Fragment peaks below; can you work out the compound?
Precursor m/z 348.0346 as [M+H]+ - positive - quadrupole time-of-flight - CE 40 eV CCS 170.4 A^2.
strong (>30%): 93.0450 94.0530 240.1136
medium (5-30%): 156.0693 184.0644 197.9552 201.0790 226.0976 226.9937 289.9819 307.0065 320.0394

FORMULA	C15H14BrN3O2
SMILES	Cc1nccc(C(=O)N2CC(C)Oc3ccc(Br)cc32)n1
NAME	6-bromo-2-methyl-4-(2-methylpyrimidine-4-carbonyl)-3,4-dihydro-2H-1,4-benzoxazine
